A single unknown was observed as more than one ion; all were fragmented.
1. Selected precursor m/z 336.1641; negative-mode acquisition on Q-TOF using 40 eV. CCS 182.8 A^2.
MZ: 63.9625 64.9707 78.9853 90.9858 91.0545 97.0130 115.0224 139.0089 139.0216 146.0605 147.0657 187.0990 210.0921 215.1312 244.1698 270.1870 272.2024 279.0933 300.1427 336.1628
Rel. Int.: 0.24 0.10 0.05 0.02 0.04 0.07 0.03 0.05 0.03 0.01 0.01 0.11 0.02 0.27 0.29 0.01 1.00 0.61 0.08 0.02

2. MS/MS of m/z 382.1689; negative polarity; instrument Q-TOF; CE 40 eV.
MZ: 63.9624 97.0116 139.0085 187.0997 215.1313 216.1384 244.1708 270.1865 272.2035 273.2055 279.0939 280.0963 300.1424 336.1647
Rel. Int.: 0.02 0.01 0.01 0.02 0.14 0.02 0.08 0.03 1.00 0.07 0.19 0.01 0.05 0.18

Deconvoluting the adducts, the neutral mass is 337.1714 from 336.1641 as [M-H]-; 337.1707 from 382.1689 as [M+HCOO]-.
{"formula": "C18H27NO3S", "fragments": "from the [M+HCOO]- precursor, 336.1647 C18H26NO3S-; 279.0939 C14H17NO3S-; 272.2035 C18H26NO-; 244.1708 C16H22NO-", "smiles": "C1CS(=O)(=O)CCC1C(=O)NC(c1cccc(C)c1)C(C)(C)C", "name": "N-[2,2-dimethyl-1-(3-methylphenyl)propyl]-1,1-dioxo-1lambda6-thiane-4-carboxamide"}
